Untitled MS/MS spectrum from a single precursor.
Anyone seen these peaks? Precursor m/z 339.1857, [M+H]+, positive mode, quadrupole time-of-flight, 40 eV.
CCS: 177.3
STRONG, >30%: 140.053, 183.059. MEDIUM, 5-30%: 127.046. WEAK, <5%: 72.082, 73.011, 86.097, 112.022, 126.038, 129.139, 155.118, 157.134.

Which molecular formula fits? C16H26N4O2S
Resolved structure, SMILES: CCCN1CCCN(C(=O)NCC(C)c2ncc(C)s2)CC1=O
